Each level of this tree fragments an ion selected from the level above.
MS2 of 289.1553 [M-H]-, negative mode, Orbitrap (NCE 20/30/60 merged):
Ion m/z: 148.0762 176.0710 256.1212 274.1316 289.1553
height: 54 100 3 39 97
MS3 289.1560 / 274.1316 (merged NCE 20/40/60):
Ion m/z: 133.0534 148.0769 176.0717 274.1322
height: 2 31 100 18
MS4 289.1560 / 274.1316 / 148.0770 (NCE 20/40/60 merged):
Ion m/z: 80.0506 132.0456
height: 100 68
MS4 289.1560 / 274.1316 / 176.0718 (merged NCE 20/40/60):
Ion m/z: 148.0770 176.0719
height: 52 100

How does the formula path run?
C16H21N2O3-, minus CH3 gives C15H18N2O3-, minus C6H8NO2 gives C9H10NO-
C16H21N2O3-, minus CH3 gives C15H18N2O3-, minus C5H8NO gives C10H10NO2-
What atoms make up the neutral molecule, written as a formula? C16H22N2O3
Q: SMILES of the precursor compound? Cc1cc(OC)c(C)c(C)c1NC(=O)C1CCCC(=O)N1
